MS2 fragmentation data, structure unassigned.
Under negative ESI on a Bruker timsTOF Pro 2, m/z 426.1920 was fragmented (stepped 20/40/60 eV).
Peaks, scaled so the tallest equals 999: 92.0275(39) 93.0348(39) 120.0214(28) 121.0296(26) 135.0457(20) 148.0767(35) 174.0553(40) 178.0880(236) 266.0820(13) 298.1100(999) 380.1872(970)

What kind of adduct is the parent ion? [M+HCOO]-. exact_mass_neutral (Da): 381.1940. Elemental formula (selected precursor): C24H28NO6-. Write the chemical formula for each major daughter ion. 380.1872 C23H26NO4-, 298.1100 C17H16NO4-, 178.0880 C10H12NO2-, 174.0553 C10H8NO2-, 92.0275 C6H4O-. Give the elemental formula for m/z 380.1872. C23H26NO4-. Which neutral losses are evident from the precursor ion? CH2O2 (formic acid from the adduct) to 380.1872. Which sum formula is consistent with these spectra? C23H27NO4. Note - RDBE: 11. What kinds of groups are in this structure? amide; phenol; benzene ring; morpholine. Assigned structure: O=C(c1ccc(OC2CCCCC2)cc1)N1CCOC(c2cccc(O)c2)C1. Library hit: 3-{4-[4-(cyclohexyloxy)benzoyl]morpholin-2-yl}phenol.
